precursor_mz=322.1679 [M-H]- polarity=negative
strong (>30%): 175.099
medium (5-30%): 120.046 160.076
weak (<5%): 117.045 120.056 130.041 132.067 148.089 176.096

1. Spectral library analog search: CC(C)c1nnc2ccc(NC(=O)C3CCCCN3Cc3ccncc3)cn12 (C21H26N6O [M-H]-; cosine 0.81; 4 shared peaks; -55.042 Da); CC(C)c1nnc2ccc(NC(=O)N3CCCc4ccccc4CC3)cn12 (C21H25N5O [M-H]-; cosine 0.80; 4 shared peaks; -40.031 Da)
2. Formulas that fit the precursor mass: C10H23ClFN9 (+0.9 ppm), C18H21N5O (+1.8 ppm), C13H21F4N5 (+5.8 ppm), C15H31ClNO2P (-9.0 ppm); 22 CHNOPSFCl formulas within 10 ppm
3. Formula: C18H21N5O
4. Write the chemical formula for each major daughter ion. 175.099 C9H11N4-, 148.089 C8H10N3-, 120.046 C7H6NO-
5. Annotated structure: CCc1nnc(NCCNC(=O)c2ccccc2)c(C#N)c1CC
6. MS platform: Bruker timsTOF Pro 2
7. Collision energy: 40 eV
8. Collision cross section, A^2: 182.5
